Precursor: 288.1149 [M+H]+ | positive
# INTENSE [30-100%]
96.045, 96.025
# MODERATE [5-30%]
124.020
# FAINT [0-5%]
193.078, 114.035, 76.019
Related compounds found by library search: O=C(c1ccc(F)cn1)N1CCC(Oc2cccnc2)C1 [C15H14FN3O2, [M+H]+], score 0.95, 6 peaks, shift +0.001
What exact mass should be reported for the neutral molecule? 287.1070
Possible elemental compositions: C15H14FN3O2 (+2.2 ppm), C13H19FNO3P (-3.6 ppm), C14H19ClFNO2 (-4.2 ppm), C8H19F2N5S2 (+9.2 ppm); 30 CHNOPSFCl formulas within 10 ppm
Based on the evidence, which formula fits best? C15H14FN3O2
Major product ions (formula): 124.020 C6H3FNO+, 96.045 C5H6NO+, 96.025 C5H3FN+
Rings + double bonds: 10
Predicted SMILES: O=C(c1ccc(F)cn1)N1CCC(Oc2ccncc2)C1
MS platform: Bruker timsTOF Pro 2
Which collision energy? 40 eV
CCS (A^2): 172.0
